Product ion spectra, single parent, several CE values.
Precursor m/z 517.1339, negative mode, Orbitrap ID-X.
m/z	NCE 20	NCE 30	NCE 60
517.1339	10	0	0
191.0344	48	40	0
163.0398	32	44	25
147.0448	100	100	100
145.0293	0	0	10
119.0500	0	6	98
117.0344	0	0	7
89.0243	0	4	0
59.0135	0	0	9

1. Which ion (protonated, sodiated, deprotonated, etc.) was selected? [M-H]-
2. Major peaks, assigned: 191.0344 C10H7O4-; 163.0398 C9H7O3-; 147.0448 C9H7O2-; 119.0500 C8H7O-
3. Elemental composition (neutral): C25H26O12
4. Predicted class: Phenylpropanoids and polyketides / Cinnamic acids and derivatives
5. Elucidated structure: O=C(C=Cc1ccc(O)cc1)OCC1=CC2OC(=O)C3=COC(OC4OC(CO)C(O)C(O)C4O)C1C32
6. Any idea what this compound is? 10-O-Coumaroyl-10-O-deacetylasperuloside
7. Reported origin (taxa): Daphniphyllum himalense, Daphniphyllum himalaense, Daphniphyllum angustifolium
